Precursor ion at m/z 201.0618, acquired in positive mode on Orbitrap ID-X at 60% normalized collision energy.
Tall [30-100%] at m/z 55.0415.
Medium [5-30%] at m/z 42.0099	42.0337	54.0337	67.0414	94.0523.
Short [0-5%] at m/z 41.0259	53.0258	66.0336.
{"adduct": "[M+H]+", "formula": "C6H8N4O4", "rdbe": "5", "class": "Azoles / Imidazoles", "groups": "nitro; carbamate; imidazole", "smiles": "Cn1c([N+](=O)[O-])cnc1COC(N)=O", "name": "ronidazole"}
